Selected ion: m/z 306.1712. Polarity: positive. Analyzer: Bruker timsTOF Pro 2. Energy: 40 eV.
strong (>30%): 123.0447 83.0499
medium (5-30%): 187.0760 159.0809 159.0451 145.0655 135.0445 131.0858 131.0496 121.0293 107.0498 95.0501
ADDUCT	[M+H]+
NEUTRAL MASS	305.1627
FORMULA	C17H23NO4
RDBE	7
SMILES	O=C(NCC1CCCO1)c1ccccc1OCC1CCCO1
NAME	2-[(oxolan-2-yl)methoxy]-N-[(oxolan-2-yl)methyl]benzamide
